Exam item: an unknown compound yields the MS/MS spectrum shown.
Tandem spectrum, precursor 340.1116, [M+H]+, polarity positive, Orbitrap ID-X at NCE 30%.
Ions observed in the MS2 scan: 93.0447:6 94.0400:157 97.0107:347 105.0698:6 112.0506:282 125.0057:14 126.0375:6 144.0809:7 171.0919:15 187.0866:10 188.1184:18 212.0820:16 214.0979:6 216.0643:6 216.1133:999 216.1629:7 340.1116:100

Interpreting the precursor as [M+H]+ gives M = 340.1116 - 1.0073, i.e. 339.1043 Da.
38 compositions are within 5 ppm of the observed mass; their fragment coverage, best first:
C9H19FN7O2PS +0.2 ppm, 100%
C10H19ClFN7OS -0.3 ppm, 100%
C18H17N3O2S +0.5 ppm, 99%
C15H18FN3O3S -2.9 ppm, 99%
C10H21N5O4S2 +2.4 ppm, 97%
Fragment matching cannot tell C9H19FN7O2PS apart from C18H17N3O2S; the correct formula is C18H17N3O2S (+0.5 ppm, RDBE 12).
Explained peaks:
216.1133 C12H14N3O+, loss of C6H4OS
112.0506 C4H6N3O+, loss of C14H12OS
97.0107 C5H5S+, loss of C13H13N3O2
94.0400 C4H4N3+, loss of C14H14O2S
Substructure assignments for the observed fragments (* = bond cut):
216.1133 *N1CC(c2ccccc2)C(c2ncon2)C1
97.0107 *Cc1ccsc1
Output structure O=C(Cc1ccsc1)N1CC(c2ccccc2)C(c2ncon2)C1, formula C18H17N3O2S.
